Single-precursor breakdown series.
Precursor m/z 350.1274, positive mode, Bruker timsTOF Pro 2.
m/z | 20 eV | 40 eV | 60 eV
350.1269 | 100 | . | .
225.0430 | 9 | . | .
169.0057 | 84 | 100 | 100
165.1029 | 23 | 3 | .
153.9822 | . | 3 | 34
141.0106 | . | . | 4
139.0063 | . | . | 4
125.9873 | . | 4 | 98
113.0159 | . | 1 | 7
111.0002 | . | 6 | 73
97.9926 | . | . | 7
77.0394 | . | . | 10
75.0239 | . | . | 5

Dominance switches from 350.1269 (C17H21ClN3O3+) to 169.0057 (C8H6ClO2+) across the collision energy range.
1. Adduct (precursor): [M+H]+
2. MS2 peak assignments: 169.0057 C8H6ClO2+, 165.1029 C9H13N2O+, 111.0002 C6H4Cl+, 77.0394 C6H5+
3. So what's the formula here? C17H20ClN3O3
4. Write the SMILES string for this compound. COc1ccc(Cl)cc1C(=O)NC1CCC(Cc2nnc(C)o2)C1
5. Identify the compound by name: 5-chloro-2-methoxy-N-[(1S,3R)-3-[(5-methyl-1,3,4-oxadiazol-2-yl)methyl]cyclopentyl]benzamide
